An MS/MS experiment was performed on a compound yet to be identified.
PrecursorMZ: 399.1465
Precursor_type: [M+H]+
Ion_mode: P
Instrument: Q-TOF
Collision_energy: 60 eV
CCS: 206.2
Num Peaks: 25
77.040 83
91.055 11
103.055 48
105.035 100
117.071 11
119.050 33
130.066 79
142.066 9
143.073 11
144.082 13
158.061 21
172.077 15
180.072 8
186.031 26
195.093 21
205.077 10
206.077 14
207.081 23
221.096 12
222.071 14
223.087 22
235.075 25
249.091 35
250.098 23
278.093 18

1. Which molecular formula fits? C23H18N4O3
2. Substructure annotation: amide, benzene ring, pyridine
3. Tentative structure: C(=O)(Nc1ccc(NC(=O)c2ccccc2)nc1)c1ncoc1-c1ccc(C)cc1
